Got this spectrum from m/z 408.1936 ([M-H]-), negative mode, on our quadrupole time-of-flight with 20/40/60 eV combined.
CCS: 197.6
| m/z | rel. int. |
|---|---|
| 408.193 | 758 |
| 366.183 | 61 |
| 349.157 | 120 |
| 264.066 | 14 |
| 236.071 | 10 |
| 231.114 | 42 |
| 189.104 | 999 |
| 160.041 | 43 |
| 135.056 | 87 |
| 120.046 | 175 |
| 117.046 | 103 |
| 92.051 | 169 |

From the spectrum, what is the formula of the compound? C23H27N3O4. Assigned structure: COc1ccc(C(CC(=O)Nc2ccccc2C(=O)N2CCCC2)NC(C)=O)cc1.
